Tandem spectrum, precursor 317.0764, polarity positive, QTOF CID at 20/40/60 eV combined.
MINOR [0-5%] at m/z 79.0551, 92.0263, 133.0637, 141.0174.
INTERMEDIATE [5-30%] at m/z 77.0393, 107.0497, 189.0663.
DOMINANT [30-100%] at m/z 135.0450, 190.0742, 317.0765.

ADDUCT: [M+H]+
FORMULA: C16H13FN2O2S
SMILES: COc1ccc(-c2nnc(CSc3ccc(F)cc3)o2)cc1
